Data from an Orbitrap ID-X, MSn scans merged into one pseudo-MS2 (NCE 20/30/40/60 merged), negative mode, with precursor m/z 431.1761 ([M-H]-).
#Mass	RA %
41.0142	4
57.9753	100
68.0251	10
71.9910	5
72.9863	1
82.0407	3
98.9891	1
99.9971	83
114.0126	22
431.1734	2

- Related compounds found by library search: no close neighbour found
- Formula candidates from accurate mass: C21H28N4O4S (+0.6 ppm), C21H26ClFN6O (-1.6 ppm), C22H29F4O2P (-1.7 ppm), C19H33N2O5PS (-3.2 ppm); 84 CHNOPSFCl formulas within 5 ppm
- MolecularFormula: C21H28N4O4S
- Fragment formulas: 114.0126 C3H4N3S-
- Write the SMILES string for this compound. C1CCCC(N(C)C(c2ccc(OC)c(OC)c2OC)c2sc3ncnn3c2O)C1
